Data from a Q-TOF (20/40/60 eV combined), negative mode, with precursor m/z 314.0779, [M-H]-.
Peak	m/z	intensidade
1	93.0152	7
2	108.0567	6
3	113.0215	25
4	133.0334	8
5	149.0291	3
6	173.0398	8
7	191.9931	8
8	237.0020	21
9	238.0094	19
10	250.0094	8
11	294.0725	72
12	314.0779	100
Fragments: 294.0725 C13H13FN3O2S-; 250.0094 C10H5FN3O2S-; 238.0094 C9H5FN3O2S-; 237.0020 C9H4FN3O2S-; 113.0215 C6H3F2-
Formula: C13H15F2N3O2S
Rdbe: 7
Groups: aniline nitrogen; sulfonamide; benzene ring; pyrazole; aryl fluoride
Smiles: CCC(C)n1nccc1NS(=O)(=O)c1cccc(F)c1F
